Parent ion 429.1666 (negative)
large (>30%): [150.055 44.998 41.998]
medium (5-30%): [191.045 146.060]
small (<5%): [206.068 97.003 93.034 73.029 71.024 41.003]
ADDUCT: [M+HCOO]-
FORMULA: C21H24N2O5
PRECURSOR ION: C22H25N2O7-
SMILES: COC(=O)CCNC(=O)C(Cc1ccccc1)NC(=O)c1ccc(OC)cc1
INSTRUMENT: Orbitrap ID-X
COLLISION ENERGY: NCE 60
